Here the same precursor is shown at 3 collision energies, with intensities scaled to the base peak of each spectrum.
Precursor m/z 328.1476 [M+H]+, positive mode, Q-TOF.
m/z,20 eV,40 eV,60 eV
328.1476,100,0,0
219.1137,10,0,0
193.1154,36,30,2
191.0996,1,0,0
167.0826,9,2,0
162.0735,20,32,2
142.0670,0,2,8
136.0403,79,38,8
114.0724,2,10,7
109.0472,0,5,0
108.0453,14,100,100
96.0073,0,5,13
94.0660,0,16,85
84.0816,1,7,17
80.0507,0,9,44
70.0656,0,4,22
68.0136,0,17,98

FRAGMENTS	193.1154 C8H15F2N2O+, 162.0735 C7H10F2NO+, 114.0724 C6H9FN+, 96.0073 C4H2NO2+, 84.0816 C5H10N+, 70.0656 C4H8N+, 68.0136 C3H2NO+
FORMULA	C15H19F2N3O3
NAME	3-cyclopropyl-N-[3-(2,2-difluoropropanamido)cyclobutyl]-N-methyl-1,2-oxazole-4-carboxamide
SMILES	CN(C(=O)c1conc1C1CC1)C1CC(NC(=O)C(C)(F)F)C1
